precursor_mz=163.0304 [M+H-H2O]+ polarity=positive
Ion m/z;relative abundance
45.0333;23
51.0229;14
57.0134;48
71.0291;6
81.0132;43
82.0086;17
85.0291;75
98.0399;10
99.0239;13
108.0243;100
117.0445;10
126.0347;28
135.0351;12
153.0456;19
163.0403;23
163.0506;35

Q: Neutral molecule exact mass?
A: 180.0335
Q: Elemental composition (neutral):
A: C8H5FN2O2
Q: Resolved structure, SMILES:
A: O=C(O)c1cc(F)cc2[nH]cnc12
Q: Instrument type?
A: Orbitrap ID-X, MSn scans merged into one pseudo-MS2
Q: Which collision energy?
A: stepped or merged NCE 20/40/60
